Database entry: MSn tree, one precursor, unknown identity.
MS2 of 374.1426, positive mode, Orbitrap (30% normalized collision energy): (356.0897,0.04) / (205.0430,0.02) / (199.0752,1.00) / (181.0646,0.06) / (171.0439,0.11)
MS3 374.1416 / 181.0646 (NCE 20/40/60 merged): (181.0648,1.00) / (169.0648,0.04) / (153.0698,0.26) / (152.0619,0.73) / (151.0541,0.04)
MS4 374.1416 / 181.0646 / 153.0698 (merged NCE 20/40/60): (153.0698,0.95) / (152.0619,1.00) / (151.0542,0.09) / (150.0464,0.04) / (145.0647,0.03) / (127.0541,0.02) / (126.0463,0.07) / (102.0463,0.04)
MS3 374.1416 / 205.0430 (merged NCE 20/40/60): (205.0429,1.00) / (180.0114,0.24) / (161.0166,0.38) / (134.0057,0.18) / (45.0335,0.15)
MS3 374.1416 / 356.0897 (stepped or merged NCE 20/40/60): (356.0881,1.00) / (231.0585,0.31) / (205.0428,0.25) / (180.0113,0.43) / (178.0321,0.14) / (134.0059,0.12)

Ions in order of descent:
C20H24NO4S+, minus C7H15NO3S gives C13H9O+, minus CO gives C12H9+
Adduct	[M+H]+
Formula	C20H23NO4S
Smiles	CCOc1ccc2ccccc2c1C(=O)N1CCC(SCC(=O)OC)C1
